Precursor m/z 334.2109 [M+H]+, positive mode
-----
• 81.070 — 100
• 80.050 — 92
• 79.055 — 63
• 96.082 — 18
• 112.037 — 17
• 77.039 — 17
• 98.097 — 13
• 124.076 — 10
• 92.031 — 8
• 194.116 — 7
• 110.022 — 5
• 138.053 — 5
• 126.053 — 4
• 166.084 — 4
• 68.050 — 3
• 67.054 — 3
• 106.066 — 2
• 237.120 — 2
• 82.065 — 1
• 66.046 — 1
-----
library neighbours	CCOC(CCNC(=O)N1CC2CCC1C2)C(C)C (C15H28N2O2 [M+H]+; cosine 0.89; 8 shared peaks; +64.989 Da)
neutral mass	333.2028
formula	C16H26F3N3O
groups	tertiary amine, urea, piperidine, pyrrolidine, trifluoromethyl
smiles	O=C(NCCC1CCN(CC(F)(F)F)CC1)N1CC2CCC1C2
instrument	Bruker timsTOF Pro 2
collision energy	60 eV
ccs	171.5
